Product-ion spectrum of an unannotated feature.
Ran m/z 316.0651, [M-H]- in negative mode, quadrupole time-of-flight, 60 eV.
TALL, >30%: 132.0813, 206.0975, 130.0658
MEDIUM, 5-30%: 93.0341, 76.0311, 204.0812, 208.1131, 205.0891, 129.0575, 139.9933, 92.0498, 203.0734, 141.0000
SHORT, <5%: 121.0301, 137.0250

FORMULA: C16H15NO4S
SMILES: O=C(O)c1ccc(S(=O)(=O)Nc2ccc3c(c2)CCC3)cc1
